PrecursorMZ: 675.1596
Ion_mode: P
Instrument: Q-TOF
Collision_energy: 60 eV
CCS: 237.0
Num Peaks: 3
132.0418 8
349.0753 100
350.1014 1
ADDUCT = [2M+Na]+
FORMULA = C13H15FN4O3S
GROUPS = methoxy; sulfonamide; benzene ring; pyrrolidine; aryl fluoride
SMILES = COC1CC(c2ncn[nH]2)N(S(=O)(=O)c2ccccc2F)C1
